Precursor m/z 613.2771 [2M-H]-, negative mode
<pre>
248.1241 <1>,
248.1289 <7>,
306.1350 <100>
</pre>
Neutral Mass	307.1420
Formula	C16H21NO5
Smiles	CC1OCCCC1C(=O)N(C)c1ccc(OCC(=O)O)cc1
Instrument	Bruker timsTOF Pro 2
Collision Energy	20 eV
Ccs	246.7
